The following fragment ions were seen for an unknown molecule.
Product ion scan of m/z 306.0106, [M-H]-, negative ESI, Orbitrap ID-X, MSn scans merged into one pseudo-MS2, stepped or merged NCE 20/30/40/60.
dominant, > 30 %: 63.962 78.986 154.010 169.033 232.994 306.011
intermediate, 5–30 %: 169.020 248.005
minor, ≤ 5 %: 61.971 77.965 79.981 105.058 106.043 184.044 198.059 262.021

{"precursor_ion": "C10H12NO6S2-", "formula": "C10H13NO6S2", "groups": "carboxylic acid, sulfone, sulfonamide, benzene ring", "smiles": "Cc1ccc(S(C)(=O)=O)cc1S(=O)(=O)NCC(=O)O"}
